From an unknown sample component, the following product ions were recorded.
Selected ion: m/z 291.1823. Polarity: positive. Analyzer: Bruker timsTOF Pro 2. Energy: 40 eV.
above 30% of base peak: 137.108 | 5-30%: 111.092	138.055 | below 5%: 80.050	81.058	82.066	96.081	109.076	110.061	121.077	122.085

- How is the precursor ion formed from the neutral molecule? [M+H]+
- Parent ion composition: C15H23N4O2+
- Which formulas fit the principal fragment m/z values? 138.055 C7H8NO2+; 137.108 C8H13N2+; 111.092 C6H11N2+
- Formula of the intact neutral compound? C15H22N4O2
- From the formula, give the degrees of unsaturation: 7
- Structure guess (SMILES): Cc1nn(C)c(C)c1C(C)NC(=O)c1ncoc1C(C)C
